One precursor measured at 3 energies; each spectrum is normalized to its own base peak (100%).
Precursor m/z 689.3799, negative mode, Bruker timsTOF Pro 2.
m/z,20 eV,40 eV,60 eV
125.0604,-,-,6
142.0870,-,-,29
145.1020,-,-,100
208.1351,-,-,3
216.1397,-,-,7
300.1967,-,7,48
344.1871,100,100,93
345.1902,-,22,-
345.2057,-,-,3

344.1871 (C20H26NO4-) rules the low-energy spectrum, and 145.1020 (C11H13-) rules the high-energy one.
Adduct	[2M-H]-
Fragments	344.1871 C20H26NO4-; 300.1967 C19H26NO2-; 145.1020 C11H13-; 142.0870 C7H12NO2-
Formula	C20H27NO4
Smiles	O=C(O)c1ccccc1CC1CCN(C(=O)CCC2CCOC2)CC1
